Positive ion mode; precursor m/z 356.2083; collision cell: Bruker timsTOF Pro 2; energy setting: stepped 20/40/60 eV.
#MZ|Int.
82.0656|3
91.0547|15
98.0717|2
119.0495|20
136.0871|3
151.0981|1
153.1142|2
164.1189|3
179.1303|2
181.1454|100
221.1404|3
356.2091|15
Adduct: [M+H]+
Neutral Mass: 355.2008
Precursor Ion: C19H26N5O2+
Formula: C19H25N5O2
Groups: amide, benzene ring, piperidine
Smiles: CCn1cnnc1C1CCN(C(=O)CNC(=O)c2ccccc2C)CC1
